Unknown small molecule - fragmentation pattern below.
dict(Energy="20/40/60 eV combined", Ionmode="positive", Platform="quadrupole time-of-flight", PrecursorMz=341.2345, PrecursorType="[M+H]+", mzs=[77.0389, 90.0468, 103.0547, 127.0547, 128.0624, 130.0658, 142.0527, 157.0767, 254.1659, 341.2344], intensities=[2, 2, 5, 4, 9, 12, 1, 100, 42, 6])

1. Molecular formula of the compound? C20H28N4O
2. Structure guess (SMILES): C1(CN2CCOCC2)CCN(Cc2ccc(-n3cccn3)cc2)CC1
